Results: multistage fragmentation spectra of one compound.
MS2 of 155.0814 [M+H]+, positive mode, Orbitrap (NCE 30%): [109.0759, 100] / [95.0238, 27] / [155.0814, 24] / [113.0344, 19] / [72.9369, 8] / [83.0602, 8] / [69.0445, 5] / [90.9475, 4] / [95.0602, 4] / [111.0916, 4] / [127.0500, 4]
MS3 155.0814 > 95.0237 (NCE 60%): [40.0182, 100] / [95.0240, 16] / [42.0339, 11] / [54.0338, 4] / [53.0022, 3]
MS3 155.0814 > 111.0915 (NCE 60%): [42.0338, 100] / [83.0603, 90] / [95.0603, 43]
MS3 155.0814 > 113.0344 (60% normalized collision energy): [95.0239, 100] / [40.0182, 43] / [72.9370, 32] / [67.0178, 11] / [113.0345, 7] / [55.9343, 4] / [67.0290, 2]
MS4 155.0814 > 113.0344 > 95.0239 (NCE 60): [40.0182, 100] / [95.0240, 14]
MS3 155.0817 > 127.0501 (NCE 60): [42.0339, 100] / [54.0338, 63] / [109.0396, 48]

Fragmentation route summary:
C7H11N2O2+ -(C3H8O)-> C4H3N2O+
C7H11N2O2+ -(CO2)-> C6H11N2+
C7H11N2O2+ -(C3H6)-> C4H5N2O2+ -(H2O)-> C4H3N2O+
C7H11N2O2+ -(C2H4)-> C5H7N2O2+
{"formula": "C7H10N2O2", "smiles": "C(=O)(O)Cc1cn(C)nc1C"}
